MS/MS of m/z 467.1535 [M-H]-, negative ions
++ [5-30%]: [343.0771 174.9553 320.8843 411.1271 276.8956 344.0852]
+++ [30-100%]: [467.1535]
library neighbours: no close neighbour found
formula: C27H24N4O2S
class: Naphthalenes / Naphthalenecarboxylic acids and derivatives
smiles: O=C(Nc1ccccc1-c1cn2c(CN3CCC(O)C3)csc2n1)c1ccc2ccccc2c1
instrument: Orbitrap ID-X
collision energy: 20% (normalized)
